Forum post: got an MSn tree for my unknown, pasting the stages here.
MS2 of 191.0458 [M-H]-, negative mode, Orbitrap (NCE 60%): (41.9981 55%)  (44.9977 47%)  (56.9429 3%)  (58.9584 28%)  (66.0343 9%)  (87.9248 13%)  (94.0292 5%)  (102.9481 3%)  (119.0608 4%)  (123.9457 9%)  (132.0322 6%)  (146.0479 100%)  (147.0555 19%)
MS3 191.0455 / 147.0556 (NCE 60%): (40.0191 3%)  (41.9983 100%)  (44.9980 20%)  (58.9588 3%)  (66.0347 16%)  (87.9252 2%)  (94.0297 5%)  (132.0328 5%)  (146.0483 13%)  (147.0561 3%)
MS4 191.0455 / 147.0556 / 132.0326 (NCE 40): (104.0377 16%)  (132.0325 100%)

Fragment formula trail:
C9H7N2O3-, minus CO2 gives C8H7N2O-, minus CH3 gives C7H4N2O-
- Formula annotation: C9H8N2O3
- Putative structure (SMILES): O=C(O)Cc1ccc2[nH]c(=O)[nH]c2c1
